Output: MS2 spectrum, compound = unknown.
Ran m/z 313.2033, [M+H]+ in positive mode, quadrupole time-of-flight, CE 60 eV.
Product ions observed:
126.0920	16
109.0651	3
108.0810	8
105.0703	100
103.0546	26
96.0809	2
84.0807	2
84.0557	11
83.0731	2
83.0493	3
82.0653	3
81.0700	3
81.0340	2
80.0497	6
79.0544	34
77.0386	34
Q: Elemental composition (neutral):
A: C18H24N4O
Q: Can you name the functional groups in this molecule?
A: amide; secondary amine; benzene ring; piperidine; pyrazole
Q: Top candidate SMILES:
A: CC(c1ccccc1)n1ccc(NC(=O)CC2CCCNC2)n1
